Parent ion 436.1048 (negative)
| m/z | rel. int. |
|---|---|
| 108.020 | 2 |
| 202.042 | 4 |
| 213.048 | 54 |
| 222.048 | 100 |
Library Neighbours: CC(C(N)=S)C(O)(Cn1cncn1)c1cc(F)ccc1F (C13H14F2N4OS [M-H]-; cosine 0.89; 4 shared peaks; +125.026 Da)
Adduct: [M-H]-
Neutral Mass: 437.1122
Formula: C22H17F2N5OS
Rdbe: 16
Groups: alcohol, nitrile, benzene ring, thiazole, aryl fluoride
Smiles: CC(c1nc(-c2ccc(C#N)cc2)cs1)C(O)(Cn1cncn1)c1cc(F)ccc1F
Name: Isavuconazole
Instrument: Orbitrap ID-X
Collision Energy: NCE 20
